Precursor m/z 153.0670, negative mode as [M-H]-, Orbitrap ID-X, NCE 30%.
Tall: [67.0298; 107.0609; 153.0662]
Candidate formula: C7H10N2O2. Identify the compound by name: 2-(1H-pyrazol-1-yl)butanoic acid. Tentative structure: CCC(C(=O)O)n1cccn1.
